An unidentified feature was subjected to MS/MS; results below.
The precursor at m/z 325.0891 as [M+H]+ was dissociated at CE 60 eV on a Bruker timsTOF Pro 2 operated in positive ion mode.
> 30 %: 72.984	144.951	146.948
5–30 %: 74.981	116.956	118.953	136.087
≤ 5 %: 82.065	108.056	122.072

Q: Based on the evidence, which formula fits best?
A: C14H17ClN4OS
Q: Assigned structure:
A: CCn1cnnc1C1CCN(C(=O)c2ccc(Cl)s2)CC1
